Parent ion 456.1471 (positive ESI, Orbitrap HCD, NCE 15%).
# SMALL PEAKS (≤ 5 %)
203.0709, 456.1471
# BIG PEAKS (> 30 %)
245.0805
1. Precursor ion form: [M+H]+
2. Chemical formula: C24H25NO6S
3. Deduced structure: Cc1c(CCC(=O)NC(CSCc2ccccc2)C(=O)O)c(=O)oc2c(C)c(O)ccc12
4. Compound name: EiM07-29140
